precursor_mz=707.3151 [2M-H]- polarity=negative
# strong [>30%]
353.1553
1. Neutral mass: 354.1613
2. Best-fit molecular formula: C17H26N2O4S
3. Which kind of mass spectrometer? Bruker timsTOF Pro 2
4. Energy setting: 40 eV
5. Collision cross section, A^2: 252.6
